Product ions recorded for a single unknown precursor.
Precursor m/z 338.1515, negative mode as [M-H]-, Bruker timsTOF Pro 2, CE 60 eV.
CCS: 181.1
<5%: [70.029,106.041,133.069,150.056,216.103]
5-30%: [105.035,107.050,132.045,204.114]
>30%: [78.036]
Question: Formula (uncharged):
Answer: C19H21N3O3
Question: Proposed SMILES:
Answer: Cc1ccc(C(=O)N2CCC(NC(=O)c3ccncc3)CC2)c(O)c1
